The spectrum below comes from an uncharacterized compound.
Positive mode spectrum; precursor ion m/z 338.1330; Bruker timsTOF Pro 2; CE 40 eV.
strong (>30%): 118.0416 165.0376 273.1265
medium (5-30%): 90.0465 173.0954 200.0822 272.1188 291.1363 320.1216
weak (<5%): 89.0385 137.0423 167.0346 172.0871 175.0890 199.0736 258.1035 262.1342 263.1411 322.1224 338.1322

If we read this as [M+H]+, the neutral should be 338.1330 - 1.0073 = 337.1257 Da.
59 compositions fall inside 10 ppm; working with C19H19N3OS (+2.5 ppm; RDBE 12).
Main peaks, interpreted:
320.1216 C19H18N3S+, loss of water (H2O)
291.1363 C18H17N3O+, loss of CH3S
273.1265 C18H15N3+, loss of CH5OS
165.0376 C9H9OS+, loss of C10H11N3
90.0465 C7H6+, loss of C12H14N3OS
Suggested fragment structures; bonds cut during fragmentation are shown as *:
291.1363 *Cc1ccc(C(=O)Nc2nn(-c3ccccc3)cc2C)cc1
165.0376 *C(=O)c1ccc(CSC)cc1
90.0465 *Cc1ccc(*)cc1
Match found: C19H19N3OS / CSCc1ccc(C(=O)Nc2nn(-c3ccccc3)cc2C)cc1
